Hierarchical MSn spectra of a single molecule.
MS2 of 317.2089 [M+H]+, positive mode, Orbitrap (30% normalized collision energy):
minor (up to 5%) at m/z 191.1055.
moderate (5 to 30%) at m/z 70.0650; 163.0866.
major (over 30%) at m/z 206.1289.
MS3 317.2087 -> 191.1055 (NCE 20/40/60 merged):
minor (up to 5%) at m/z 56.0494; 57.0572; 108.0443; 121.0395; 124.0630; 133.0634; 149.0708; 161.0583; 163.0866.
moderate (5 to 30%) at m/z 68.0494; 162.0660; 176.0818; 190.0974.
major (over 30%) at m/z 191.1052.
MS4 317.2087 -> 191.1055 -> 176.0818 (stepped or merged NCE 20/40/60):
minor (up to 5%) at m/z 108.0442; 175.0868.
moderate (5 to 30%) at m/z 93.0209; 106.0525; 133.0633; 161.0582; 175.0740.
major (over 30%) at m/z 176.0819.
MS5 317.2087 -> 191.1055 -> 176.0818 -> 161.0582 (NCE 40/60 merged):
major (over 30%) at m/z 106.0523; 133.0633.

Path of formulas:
C16H25N6O+ -(C6H12N3)-> C10H13N3O+ -(CH3)-> C9H10N3O+ -(CH3)-> C8H7N3O+
Deduce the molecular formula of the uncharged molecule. C16H24N6O. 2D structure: O(C)c1cncc(N2CCN(Cc3nnc(C)n3CC)CC2)c1.
